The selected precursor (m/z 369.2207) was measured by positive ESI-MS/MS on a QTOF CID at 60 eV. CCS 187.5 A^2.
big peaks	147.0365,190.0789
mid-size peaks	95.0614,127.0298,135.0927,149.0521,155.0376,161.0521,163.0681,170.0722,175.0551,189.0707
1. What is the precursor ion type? [M+H]+
2. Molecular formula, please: C20H25FN6
3. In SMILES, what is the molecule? CN(CC1CCCN(C)C1c1cnn(C)c1)c1ncnc2c(F)cccc12
